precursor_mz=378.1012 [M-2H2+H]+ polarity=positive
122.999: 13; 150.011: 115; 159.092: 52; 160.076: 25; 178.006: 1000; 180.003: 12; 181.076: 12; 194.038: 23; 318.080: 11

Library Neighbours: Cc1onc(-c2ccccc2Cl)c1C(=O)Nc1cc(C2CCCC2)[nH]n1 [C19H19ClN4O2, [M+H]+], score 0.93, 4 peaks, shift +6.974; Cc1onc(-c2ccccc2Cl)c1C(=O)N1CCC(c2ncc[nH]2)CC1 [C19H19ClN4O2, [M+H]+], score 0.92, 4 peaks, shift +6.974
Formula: C21H20ClN3O2
Smiles: Cc1onc(-c2ccccc2Cl)c1C(=O)NC1CCN(c2ccccc2)C1
Instrument: Bruker timsTOF Pro 2
Collision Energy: 40 eV
Ccs: 189.9
